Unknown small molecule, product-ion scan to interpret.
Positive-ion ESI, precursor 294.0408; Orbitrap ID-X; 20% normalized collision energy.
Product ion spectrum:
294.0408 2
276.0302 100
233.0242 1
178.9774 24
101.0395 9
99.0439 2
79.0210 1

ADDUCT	[M+H]+
NEUTRAL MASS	293.0333
PRECURSOR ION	C11H11F3NO3S+
FRAGMENTS	276.0302 C11H9F3NO2S+, 178.9774 C6H2F3OS+
NEUTRAL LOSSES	H2O (water) to 276.0302
FORMULA	C11H10F3NO3S
RDBE	6
GROUPS	carboxylic acid, amide, thiophene, trifluoromethyl
SMILES	C1CC1(CNC(=O)c1cscc1C(F)(F)F)C(=O)O
NAME	1-({[4-(trifluoromethyl)thiophen-3-yl]formamido}methyl)cyclopropane-1-carboxylic acid
